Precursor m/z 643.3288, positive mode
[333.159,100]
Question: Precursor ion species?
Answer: [2M+Na]+
Question: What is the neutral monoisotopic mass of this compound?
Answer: 310.1693
Question: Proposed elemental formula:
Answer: C16H23FN2O3
Question: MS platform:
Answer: Bruker timsTOF Pro 2
Question: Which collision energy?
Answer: stepped 20/40/60 eV
Question: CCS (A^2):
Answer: 241.0
